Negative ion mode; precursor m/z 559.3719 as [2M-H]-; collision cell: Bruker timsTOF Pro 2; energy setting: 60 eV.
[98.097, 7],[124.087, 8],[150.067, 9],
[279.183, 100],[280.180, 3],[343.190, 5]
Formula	C14H24N4O2
Precursor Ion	C28H47N8O4-
Smiles	CCc1cc(NC(=O)N2CCOC(C)(CC)C2)n(C)n1
